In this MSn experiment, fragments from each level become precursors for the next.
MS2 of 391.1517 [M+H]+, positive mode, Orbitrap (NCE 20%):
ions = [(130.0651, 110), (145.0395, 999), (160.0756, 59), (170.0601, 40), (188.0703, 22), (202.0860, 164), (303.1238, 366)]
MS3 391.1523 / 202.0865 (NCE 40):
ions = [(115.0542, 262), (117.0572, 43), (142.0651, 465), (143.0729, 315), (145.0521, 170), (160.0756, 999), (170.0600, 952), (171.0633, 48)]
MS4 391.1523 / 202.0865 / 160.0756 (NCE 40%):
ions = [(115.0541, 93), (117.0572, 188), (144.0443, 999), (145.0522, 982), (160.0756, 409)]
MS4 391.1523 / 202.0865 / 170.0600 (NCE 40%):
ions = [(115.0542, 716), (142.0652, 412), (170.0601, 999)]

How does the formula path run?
C20H19N6O3+, minus C8H7N5O gives C12H12NO2+, minus C2H2O gives C10H10NO+
C20H19N6O3+, minus C8H7N5O gives C12H12NO2+, minus CH4O gives C11H8NO+
Question: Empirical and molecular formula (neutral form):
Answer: C20H18N6O3
Question: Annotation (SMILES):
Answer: COC(=O)C(Cc1c[nH]c2ccccc12)NC(=O)c1cccc(-n2cnnn2)c1
